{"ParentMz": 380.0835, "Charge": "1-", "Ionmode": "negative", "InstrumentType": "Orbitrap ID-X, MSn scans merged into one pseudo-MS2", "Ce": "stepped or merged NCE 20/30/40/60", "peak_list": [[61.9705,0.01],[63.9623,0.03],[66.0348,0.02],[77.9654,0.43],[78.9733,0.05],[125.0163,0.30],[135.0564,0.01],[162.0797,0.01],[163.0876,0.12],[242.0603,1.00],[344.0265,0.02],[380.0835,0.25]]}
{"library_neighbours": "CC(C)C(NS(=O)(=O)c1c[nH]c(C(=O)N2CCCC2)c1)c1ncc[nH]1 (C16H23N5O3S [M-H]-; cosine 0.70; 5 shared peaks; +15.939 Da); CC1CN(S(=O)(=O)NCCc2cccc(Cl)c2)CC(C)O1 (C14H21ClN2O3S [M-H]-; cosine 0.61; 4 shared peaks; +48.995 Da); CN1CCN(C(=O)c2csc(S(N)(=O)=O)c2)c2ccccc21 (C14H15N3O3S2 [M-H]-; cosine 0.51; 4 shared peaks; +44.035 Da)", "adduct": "[M-H]-", "neutral_mass": "381.0914", "candidate_formulas": "C17H20ClN3O3S (-1.6 ppm), C14H23NO7S2 (-2.1 ppm), C16H12FN9S (-3.3 ppm), C10H16F5N5O3S (+3.6 ppm), C17H18Cl2FN5 (-4.1 ppm); 75 CHNOPSFCl formulas within 5 ppm", "formula": "C17H20ClN3O3S", "groups": "lactam; sulfonamide; benzene ring; aryl chloride", "smiles": "CN1CCCn2cc(S(=O)(=O)NCCc3ccc(Cl)cc3)cc2C1=O", "name": "N-[2-(4-CHLOROPHENYL)ETHYL]-2-METHYL-1-OXO-1H,2H,3H,4H,5H-PYRROLO[1,2-A][1,4]DIAZEPINE-8-SULFONAMIDE"}
